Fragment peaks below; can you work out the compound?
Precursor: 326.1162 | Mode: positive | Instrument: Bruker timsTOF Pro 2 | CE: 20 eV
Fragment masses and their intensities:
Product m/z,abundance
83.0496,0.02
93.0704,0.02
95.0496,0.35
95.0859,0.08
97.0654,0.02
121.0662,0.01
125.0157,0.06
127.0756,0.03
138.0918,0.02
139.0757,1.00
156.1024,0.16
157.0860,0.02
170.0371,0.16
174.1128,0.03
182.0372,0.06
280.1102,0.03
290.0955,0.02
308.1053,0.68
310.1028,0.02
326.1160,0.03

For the [M+H]+ case the neutral comes to 326.1162 - 1.0073 = 325.1089 Da.
Formula: C16H20ClNO4, +2.6 ppm, RDBE 7 (one of 54 candidates at 10 ppm).
Given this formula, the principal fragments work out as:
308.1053 C16H19ClNO3+, loss of water (H2O)
170.0371 C8H9ClNO+, loss of C8H12O3
156.1024 C8H14NO2+, loss of C8H7ClO2
139.0757 C8H11O2+, loss of C8H10ClNO2
95.0496 C6H7O+, loss of C10H14ClNO3
The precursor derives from 3-[2-(2-chlorophenyl)acetamido]-2-(oxan-4-yl)propanoic acid (C16H20ClNO4), SMILES O=C(Cc1ccccc1Cl)NCC(C(=O)O)C1CCOCC1.
